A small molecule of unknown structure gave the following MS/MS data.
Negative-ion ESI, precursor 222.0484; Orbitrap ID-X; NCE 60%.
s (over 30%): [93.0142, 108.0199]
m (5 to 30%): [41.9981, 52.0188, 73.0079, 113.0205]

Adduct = [M-H]-
Formula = C10H7F2N3O
Name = CRAC intermediate 1
Smiles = O=C(Nc1ccn[nH]1)c1c(F)cccc1F
